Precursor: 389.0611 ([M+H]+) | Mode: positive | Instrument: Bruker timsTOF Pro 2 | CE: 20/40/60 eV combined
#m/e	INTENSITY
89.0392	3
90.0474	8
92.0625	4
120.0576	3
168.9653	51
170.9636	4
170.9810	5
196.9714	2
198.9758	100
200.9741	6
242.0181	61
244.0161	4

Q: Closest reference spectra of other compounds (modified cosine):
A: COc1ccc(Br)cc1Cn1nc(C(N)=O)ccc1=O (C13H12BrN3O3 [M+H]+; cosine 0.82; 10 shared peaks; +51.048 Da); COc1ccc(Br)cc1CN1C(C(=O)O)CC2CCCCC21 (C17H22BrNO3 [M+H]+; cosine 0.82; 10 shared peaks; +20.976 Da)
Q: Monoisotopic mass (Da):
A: 388.0535
Q: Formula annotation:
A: C17H17BrN4O2
Q: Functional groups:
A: methoxy; tertiary amine; benzene ring; pyridine; aryl bromide
Q: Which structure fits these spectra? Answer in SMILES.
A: n1ccccc1-c1noc(CN(C)Cc2cc(Br)ccc2OC)n1
Q: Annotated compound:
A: [(5-bromo-2-methoxyphenyl)methyl](methyl){[3-(pyridin-2-yl)-1,2,4-oxadiazol-5-yl]methyl}amine
